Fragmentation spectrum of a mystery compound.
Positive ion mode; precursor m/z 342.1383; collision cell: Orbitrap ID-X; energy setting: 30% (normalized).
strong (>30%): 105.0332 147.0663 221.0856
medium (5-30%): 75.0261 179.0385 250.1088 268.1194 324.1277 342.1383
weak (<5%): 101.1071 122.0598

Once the [M+H]+ adduct is accounted for, M = 342.1383 - 1.0073 = 341.1310 Da.
Even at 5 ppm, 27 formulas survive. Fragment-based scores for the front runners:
C17H19N5OS 0.0 ppm, 100%
C18H25Cl2NO -0.9 ppm, 58%
C16H21ClFN3O2 +1.1 ppm, 59%
C14H17F2N5O3 +3.2 ppm, 78%
C14H20FN5O2S -3.4 ppm, 83%
The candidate C17H19N5OS wins on explained fragment intensity; error 0.0 ppm, RDBE 11.
Top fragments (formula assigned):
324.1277 C17H18N5S+, loss of water (H2O)
268.1194 C14H14N5O+, loss of C3H6S
250.1088 C14H12N5+, loss of C3H8OS
221.0856 C10H13N4S+, loss of C7H7NO
179.0385 C7H7N4S+, loss of C10H13NO
147.0663 C7H7N4+, loss of C10H13NOS
122.0598 C7H8NO+, loss of C10H12N4S
105.0332 C7H5O+, loss of C10H15N5S; benzoyl
75.0261 C3H7S+, loss of C14H13N5O
Here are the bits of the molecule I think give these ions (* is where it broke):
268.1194 *c1ccc2nnc(CCNC(=O)c3ccccc3)n2n1
221.0856 *CCc1nnc2ccc(SC(C)C)nn12
147.0663 *CCc1nnc2ccc(*)nn12
122.0598 *NC(=O)c1ccccc1
Compound: CC(C)Sc1ccc2nnc(CCNC(=O)c3ccccc3)n2n1; Formula: C17H19N5OS
